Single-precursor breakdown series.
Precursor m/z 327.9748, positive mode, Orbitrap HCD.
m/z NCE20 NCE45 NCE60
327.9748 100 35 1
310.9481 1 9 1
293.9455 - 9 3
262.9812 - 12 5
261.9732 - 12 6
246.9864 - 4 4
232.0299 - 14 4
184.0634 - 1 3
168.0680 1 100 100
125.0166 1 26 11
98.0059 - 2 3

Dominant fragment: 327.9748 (C11H11BrN3O2S+) at low energy, 168.0680 (C11H8N2+) at high energy.
Fragmented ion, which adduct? [M+H]+. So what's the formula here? C11H10BrN3O2S. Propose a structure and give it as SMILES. NS(=O)(=O)c1cnccc1Nc1cccc(Br)c1.
